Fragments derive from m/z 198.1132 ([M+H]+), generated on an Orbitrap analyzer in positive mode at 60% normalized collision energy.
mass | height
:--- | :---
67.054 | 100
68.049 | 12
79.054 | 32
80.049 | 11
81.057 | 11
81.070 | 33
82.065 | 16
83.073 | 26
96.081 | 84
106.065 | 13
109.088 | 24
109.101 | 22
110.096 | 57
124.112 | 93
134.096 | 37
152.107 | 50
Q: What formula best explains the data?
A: C10H15NO3
Q: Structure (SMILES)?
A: O=C1CCCCC2(C(=O)O)CCCN12
